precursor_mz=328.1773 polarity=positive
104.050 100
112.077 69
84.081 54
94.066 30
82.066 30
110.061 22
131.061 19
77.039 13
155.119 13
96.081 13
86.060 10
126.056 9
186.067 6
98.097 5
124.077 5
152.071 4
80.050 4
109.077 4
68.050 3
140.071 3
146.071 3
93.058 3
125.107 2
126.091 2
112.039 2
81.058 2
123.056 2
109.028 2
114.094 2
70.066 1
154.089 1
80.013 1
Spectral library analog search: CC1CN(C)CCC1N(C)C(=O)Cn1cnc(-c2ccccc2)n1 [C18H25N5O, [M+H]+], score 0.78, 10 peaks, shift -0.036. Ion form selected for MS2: [M+H]+. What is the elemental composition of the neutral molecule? C17H21N5O2. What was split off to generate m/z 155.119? C9H7N3O. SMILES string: CNC(=O)C1CCCN(C(=O)Cn2cnc(-c3ccccc3)n2)C1. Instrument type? Bruker timsTOF Pro 2. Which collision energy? 60 eV. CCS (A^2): 181.9.
